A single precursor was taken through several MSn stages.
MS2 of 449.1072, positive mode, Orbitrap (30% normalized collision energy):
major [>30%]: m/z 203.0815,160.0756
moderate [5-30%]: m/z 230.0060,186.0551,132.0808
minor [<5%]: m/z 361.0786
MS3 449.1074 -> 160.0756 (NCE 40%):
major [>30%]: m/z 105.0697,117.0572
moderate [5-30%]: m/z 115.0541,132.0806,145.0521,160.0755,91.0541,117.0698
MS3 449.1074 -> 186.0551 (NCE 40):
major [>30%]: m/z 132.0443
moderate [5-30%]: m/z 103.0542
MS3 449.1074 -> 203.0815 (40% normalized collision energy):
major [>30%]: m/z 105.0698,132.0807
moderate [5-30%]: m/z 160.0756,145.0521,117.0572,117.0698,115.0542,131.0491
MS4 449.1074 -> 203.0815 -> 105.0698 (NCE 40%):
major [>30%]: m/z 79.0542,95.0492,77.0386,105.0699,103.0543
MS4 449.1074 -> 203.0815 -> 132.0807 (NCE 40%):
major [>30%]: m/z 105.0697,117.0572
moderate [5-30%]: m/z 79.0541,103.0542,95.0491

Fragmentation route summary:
C20H16F3N4O5+ -(C10H6F3N3O4)-> C10H10NO+
C20H16F3N4O5+ -(C9H8F3N3O3)-> C11H8NO2+
C20H16F3N4O5+ -(C9H5F3N2O3)-> C11H11N2O2+ -(C3H2N2O2)-> C8H9+
C20H16F3N4O5+ -(C9H5F3N2O3)-> C11H11N2O2+ -(C2HNO2)-> C9H10N+
Q: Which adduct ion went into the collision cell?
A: [M+H]+
Q: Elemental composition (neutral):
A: C20H15F3N4O5
Q: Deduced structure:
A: CC1(c2ccc(CNC(=O)c3cc4c(C(F)(F)F)cc(=O)[nH]c4o3)cc2)NC(=O)NC1=O
